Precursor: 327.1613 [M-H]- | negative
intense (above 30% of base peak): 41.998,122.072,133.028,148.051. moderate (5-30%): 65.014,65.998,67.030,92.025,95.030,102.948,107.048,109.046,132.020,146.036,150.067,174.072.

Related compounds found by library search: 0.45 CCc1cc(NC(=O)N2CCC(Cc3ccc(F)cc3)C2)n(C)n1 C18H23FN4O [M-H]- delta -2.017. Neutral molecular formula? C18H21FN4O. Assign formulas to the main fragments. 148.051 C7H6N3O-; 133.028 C6H3N3O-; 41.998 CNO-. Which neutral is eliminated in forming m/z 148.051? C11H14FN. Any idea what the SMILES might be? CCc1ncc(NC(=O)N2CCC(Cc3ccc(F)cc3)C2)cn1. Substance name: N-(2-ethylpyrimidin-5-yl)-3-[(4-fluorophenyl)methyl]pyrrolidine-1-carboxamide. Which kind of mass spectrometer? Orbitrap ID-X. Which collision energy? 60% (normalized).
